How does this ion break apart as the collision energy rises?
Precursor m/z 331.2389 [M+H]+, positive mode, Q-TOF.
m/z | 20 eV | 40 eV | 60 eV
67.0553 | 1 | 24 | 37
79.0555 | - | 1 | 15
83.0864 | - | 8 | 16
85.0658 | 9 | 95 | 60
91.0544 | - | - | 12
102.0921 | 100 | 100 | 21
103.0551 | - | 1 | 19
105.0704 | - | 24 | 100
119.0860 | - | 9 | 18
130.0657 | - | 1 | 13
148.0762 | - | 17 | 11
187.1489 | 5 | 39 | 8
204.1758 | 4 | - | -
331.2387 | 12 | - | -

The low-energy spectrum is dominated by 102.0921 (C5H12NO+), the high-energy spectrum by 105.0704 (C8H9+).
- Elemental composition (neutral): C20H30N2O2
- Translate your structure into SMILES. O=C(NCCc1ccc(C2CCCCC2)cc1)NC1CCOCC1
- Known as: 3-[2-(4-cyclohexylphenyl)ethyl]-1-(oxan-4-yl)urea
